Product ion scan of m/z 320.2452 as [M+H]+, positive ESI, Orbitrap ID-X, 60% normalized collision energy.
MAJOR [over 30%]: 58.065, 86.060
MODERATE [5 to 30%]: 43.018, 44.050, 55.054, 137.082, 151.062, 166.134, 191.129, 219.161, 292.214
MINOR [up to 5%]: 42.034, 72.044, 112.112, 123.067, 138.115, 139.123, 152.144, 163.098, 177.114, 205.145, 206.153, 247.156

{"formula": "C17H29N5O", "smiles": "CC1CC(C)CN(c2nnc(C3CCC3)n2CC(=O)N(C)C)C1"}
